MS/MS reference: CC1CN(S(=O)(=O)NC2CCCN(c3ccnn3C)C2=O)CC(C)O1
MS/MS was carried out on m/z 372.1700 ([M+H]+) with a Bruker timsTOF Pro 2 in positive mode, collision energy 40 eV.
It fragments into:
ABUNDANT (> 30 %):
257.071 [C9H13N4O3S+]
LESS ABUNDANT (5–30 %):
98.072 [C4H8N3+] / 99.056 / 110.072 [C5H8N3+] / 116.108 [C6H14NO+] / 150.103 [C8H12N3+] / 165.115 [C8H13N4+] / 193.109 [C9H13N4O+] / 229.076 [C8H13N4O2S+]
LOW ABUNDANCE (≤ 5 %):
98.097 [C6H12N+] / 148.088 [C8H10N3+] / 166.098 [C8H12N3O+] / 177.114 [C9H13N4+]
CCS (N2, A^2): 187.8
